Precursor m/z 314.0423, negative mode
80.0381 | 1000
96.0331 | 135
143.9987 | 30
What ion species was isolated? [M-H]-. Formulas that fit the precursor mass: C20H7F2NO (0.0 ppm), C7H14F5N3OS2 (-0.9 ppm), C12H11F2N3O3S (+2.1 ppm), C11H16ClF2NO3S (-3.7 ppm); 72 CHNOPSFCl formulas within 10 ppm. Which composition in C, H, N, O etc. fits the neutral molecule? C12H11F2N3O3S. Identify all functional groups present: aniline nitrogen; sulfonamide; benzene ring; pyrazole; aryl fluoride. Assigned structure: Cc1[nH]ncc1S(=O)(=O)N1CCOc2cc(F)c(F)cc21. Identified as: 6,7-difluoro-4-[(5-methyl-1H-pyrazol-4-yl)sulfonyl]-3,4-dihydro-2H-1,4-benzoxazine. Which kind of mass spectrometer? Bruker timsTOF Pro 2. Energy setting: 60 eV. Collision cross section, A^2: 158.1.
